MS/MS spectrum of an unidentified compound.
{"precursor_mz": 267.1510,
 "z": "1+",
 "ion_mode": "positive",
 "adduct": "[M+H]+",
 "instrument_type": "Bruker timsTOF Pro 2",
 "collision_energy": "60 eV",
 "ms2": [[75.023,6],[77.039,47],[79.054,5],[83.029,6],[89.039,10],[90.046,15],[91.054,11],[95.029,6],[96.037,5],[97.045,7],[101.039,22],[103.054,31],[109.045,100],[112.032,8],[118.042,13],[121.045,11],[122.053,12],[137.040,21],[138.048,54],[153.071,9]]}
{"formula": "C14H19FN2O2", "groups": "methoxy, urea, benzene ring, aryl fluoride", "name": "1-[1-(3-fluoro-4-methoxyphenyl)ethyl]-3-(2-methylprop-2-en-1-yl)urea", "smiles": "C=C(C)CNC(=O)NC(C)c1ccc(OC)c(F)c1"}
